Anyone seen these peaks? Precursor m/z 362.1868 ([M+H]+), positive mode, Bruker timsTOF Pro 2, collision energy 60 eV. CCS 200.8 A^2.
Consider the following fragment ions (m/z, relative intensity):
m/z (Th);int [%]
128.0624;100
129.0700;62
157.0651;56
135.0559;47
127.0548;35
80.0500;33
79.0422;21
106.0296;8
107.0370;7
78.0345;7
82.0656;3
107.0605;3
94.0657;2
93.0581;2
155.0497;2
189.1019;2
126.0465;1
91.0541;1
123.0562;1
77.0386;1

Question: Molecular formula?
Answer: C22H23N3O2
Question: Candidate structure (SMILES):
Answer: O=C(NC1CCN(C(=O)c2ccncc2)CC1)c1ccc2c(c1)CCC=C2
Question: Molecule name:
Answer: N-[1-(pyridine-4-carbonyl)piperidin-4-yl]-7,8-dihydronaphthalene-2-carboxamide
